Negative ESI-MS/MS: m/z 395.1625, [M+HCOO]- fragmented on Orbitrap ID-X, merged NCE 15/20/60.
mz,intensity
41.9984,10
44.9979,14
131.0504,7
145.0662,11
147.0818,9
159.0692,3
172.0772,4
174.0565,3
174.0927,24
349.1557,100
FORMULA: C21H22N2O3
SMILES: NC(=O)c1ccccc1CCC(=O)N1Cc2ccc(O)cc2C2(CC2)C1
